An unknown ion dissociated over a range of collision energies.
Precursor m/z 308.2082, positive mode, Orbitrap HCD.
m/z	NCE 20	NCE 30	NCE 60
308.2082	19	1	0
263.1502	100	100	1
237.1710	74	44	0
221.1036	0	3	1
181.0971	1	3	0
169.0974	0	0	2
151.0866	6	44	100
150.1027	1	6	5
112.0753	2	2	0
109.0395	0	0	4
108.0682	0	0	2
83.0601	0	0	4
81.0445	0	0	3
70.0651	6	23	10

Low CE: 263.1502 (C13H19N4O2+) most intense. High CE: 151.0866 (C8H11N2O+) most intense.
1. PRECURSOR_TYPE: [M+H]+
2. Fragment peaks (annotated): 263.1502 C13H19N4O2+, 237.1710 C12H21N4O+, 151.0866 C8H11N2O+, 70.0651 C4H8N+
3. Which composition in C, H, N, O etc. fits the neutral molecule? C15H25N5O2
4. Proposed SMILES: CCNC(=O)N1CCC(NC(=O)c2cc(C(C)C)nn2C)C1
